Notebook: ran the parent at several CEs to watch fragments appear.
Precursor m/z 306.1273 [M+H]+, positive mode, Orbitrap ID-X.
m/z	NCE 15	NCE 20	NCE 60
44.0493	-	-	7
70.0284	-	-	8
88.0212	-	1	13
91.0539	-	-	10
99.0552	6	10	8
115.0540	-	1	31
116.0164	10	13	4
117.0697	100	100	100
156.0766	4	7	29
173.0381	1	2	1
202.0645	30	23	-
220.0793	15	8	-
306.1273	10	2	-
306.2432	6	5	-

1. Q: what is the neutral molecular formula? C15H19N3O2S
2. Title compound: 1-(7-phenyl-1,4-thiazepane-4-carbonyl)imidazolidin-2-one
3. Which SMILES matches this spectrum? O=C1NCCN1C(=O)N1CCSC(c2ccccc2)CC1
